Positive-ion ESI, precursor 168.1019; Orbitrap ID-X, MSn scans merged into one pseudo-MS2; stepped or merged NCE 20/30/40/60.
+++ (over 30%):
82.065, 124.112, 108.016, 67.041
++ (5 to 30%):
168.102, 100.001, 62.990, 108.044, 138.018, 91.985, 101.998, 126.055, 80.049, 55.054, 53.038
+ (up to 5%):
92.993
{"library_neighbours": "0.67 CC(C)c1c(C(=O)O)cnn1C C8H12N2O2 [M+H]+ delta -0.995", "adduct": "[M+H]+", "candidate_formulas": "C9H13NO2 (0.0 ppm)", "formula": "C9H13NO2", "fragments": "124.112 C8H14N+; 82.065 C5H8N+; 67.041 C4H5N+", "neutral_losses": "CO2 (carbon dioxide) to 124.112", "rdbe": "4", "groups": "carboxylic acid", "smiles": "Cc1c(C(=O)O)ccn1C(C)C"}
